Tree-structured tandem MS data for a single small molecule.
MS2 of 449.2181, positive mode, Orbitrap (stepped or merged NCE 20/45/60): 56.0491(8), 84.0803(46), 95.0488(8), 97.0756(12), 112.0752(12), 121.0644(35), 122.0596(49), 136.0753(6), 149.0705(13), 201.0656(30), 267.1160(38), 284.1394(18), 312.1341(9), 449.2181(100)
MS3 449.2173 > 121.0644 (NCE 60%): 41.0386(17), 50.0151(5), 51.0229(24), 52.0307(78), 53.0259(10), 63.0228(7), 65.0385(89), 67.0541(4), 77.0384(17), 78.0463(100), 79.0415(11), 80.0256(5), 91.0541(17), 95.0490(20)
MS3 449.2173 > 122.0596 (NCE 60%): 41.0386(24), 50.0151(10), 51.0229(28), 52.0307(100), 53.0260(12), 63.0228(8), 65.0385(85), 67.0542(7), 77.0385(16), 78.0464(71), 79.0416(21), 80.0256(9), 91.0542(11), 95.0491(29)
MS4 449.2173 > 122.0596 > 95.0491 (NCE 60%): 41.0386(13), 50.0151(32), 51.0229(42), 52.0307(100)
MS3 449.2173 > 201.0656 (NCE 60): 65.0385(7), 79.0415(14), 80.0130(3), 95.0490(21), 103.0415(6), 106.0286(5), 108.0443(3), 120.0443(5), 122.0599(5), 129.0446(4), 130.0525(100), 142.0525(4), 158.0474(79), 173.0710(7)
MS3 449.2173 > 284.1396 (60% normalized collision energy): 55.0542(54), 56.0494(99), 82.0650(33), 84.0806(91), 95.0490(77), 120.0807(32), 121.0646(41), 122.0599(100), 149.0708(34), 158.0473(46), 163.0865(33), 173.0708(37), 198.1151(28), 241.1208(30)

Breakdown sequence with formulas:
C25H29N4O4+ -(C17H20N4O3)-> C8H9O+
C25H29N4O4+ -(C18H21N3O3)-> C7H8NO+ -(CHN)-> C6H7O+
C25H29N4O4+ -(C14H20N2O2)-> C11H9N2O2+
C25H29N4O4+ -(C9H11NO2)-> C16H18N3O2+
Precursor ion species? [M+H]+. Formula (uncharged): C25H28N4O4. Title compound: 1-[1-(4-METHOXYPHENYL)-6-OXO-1,6-DIHYDROPYRIDAZIN-3-YL]-N-[(3-METHOXYPHENYL)METHYL]PIPERIDINE-3-CARBOXAMIDE. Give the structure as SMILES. COc1ccc(-n2nc(N3CCCC(C(=O)NCc4cccc(OC)c4)C3)ccc2=O)cc1.
